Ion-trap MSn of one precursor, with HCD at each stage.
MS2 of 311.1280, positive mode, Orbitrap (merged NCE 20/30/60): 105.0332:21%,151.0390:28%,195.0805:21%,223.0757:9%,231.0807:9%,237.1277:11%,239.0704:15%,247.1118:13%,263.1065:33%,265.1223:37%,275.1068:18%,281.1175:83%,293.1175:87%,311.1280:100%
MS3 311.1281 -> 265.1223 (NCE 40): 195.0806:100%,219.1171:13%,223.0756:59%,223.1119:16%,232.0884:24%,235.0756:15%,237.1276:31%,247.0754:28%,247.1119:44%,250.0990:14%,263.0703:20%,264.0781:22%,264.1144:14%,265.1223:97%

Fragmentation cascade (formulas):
C19H19O4+ -(CH2O2)-> C18H17O2+
Question: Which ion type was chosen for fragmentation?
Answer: [M+H]+
Question: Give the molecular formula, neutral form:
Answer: C19H18O4
Question: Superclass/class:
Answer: Phenanthrenes and derivatives / Phenanthrols
Question: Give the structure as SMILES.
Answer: CC1Cc2ccc3c(c2C(O)C1)C(=O)c1cccc(O)c1C3O
